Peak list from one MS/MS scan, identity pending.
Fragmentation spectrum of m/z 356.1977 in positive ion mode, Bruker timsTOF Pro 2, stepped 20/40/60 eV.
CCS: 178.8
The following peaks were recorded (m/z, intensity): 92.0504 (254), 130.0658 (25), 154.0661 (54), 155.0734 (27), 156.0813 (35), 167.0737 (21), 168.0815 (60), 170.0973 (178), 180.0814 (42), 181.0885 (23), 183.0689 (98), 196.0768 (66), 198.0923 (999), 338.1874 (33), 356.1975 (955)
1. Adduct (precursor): [M+H]+
2. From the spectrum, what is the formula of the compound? C20H25N3O3
3. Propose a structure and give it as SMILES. NC(=O)CC1(O)CCCN(Cc2ccccc2OCc2ccccn2)C1
